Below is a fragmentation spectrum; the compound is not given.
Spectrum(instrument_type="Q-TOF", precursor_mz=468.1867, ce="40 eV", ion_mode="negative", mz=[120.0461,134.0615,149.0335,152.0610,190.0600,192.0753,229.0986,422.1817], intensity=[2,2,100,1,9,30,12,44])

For [M+HCOO]- the neutral molecule weighs 468.1867 - 44.9982 = 423.1885.
formula_candidates=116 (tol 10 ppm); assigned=C20H24F3N5O2; error=+0.7 ppm; rdbe=10
Which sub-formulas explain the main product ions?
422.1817 C20H23F3N5O2-, loss of formic acid from the adduct (CH2O2)
229.0986 C13H13N2O2-, loss of C8H12F3N3O2
192.0753 C7H9F3N3-, loss of C14H16N2O4
190.0600 C7H7F3N3-, loss of C14H18N2O4
149.0335 C5H4F3N2-, loss of C16H21N3O4
Structural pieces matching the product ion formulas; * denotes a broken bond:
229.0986 *C(=O)NC1CCCN(C(=O)c2ccccc2)C1
192.0753 *N(C)Cc1cn(C)nc1C(F)(F)F
190.0600 *N(C)Cc1cn(C)nc1C(F)(F)F
149.0335 *c1cn(C)nc1C(F)(F)F
The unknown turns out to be 1-(1-benzoylpiperidin-3-yl)-3-methyl-3-{[1-methyl-3-(trifluoromethyl)-1H-pyrazol-4-yl]methyl}urea; its formula is C20H24F3N5O2 and its SMILES is CN(Cc1cn(C)nc1C(F)(F)F)C(=O)NC1CCCN(C(=O)c2ccccc2)C1.
